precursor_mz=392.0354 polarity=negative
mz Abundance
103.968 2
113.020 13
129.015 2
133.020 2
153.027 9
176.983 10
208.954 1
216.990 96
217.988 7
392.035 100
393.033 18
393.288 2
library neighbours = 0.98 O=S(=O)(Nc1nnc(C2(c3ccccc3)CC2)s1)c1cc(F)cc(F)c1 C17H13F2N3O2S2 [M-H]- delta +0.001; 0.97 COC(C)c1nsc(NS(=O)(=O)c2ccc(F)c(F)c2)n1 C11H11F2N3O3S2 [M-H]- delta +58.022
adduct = [M-H]-
neutral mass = 393.0417
formula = C17H13F2N3O2S2
smiles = O=S(=O)(Nc1nnc(C2(c3ccccc3)CC2)s1)c1ccc(F)c(F)c1
instrument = Bruker timsTOF Pro 2
collision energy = 20/40/60 eV combined
ccs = 187.1
